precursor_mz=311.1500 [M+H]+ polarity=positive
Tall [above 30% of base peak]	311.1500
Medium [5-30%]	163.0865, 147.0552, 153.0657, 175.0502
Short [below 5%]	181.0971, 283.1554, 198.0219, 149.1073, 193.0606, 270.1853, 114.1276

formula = C17H18N4O2
smiles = CCn1nc(C2CC2)cc1C(=O)N1CC(=O)Nc2ccccc21
instrument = Orbitrap ID-X
collision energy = NCE 20%
